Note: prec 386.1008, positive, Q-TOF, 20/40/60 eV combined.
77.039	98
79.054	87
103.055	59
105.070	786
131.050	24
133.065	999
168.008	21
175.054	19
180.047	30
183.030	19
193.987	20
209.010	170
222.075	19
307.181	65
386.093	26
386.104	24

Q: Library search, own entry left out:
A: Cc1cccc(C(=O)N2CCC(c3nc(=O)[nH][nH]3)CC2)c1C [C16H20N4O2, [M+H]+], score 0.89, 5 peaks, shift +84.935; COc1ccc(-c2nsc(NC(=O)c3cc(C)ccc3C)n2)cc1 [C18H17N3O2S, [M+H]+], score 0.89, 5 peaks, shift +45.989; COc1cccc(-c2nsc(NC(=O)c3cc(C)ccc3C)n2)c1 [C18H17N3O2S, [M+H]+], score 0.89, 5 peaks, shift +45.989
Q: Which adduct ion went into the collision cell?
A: [M+H]+
Q: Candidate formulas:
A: C10H19F4N3O6S (+1.2 ppm), C18H16ClN5O3 (-1.7 ppm), C8H16F5N7O3S (-5.3 ppm); 150 CHNOPSFCl formulas within 10 ppm
Q: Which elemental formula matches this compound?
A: C18H16ClN5O3
Q: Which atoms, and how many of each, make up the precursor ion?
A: C18H17ClN5O3+
Q: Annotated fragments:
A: 133.065 C9H9O+; 105.070 C8H9+; 103.055 C8H7+; 79.054 C6H7+; 77.039 C6H5+
Q: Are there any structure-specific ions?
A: 77.039 = phenyl
Q: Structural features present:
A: amide; methoxy; benzene ring; aryl chloride
Q: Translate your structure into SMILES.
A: COc1cc(-n2cnnn2)c(Cl)cc1C(=O)NC1CCOc2ccccc21
Q: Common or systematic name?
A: 5-chloro-N-(3,4-dihydro-2H-1-benzopyran-4-yl)-2-methoxy-4-(1H-1,2,3,4-tetrazol-1-yl)benzamide
